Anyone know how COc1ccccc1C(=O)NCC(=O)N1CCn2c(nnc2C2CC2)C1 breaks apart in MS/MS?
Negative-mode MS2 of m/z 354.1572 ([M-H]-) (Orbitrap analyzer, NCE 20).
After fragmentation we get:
# s [over 30%]
163.0983 [C8H11N4-] 233.0924 [C12H13N2O3-]
# m [5 to 30%]
190.0503 [C10H8NO3-] 354.1565 [C18H20N5O3-] 176.0346 [C9H6NO3-]
# w [up to 5%]
132.0453 [C8H6NO-]
